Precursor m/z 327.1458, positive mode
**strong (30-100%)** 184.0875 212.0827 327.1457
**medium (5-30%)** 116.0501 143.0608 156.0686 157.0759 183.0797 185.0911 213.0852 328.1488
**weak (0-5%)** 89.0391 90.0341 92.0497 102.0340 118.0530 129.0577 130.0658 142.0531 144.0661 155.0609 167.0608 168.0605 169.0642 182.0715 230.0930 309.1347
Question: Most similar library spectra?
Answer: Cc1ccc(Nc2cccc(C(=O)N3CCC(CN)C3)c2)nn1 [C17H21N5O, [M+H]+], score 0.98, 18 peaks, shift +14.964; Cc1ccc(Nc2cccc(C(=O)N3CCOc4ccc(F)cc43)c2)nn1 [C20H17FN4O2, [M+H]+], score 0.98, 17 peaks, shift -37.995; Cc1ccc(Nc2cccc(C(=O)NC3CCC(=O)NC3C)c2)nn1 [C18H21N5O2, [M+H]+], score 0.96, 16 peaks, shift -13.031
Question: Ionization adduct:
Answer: [M+H]+
Question: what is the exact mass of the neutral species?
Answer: 326.1379
Question: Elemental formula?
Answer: C17H18N4O3
Question: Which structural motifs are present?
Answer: carboxylic acid; amide; aniline nitrogen; benzene ring; pyrrolidine
Question: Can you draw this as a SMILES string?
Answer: Cc1ccc(Nc2cccc(C(=O)N3CCC(C(=O)O)C3)c2)nn1
Question: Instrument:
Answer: Bruker timsTOF Pro 2
Question: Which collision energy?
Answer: stepped 20/40/60 eV
Question: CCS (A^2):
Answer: 176.8
